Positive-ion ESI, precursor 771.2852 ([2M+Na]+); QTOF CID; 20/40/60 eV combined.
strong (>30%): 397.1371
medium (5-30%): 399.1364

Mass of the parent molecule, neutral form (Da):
374.1476
Proposed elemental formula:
C17H24F2N2O3S
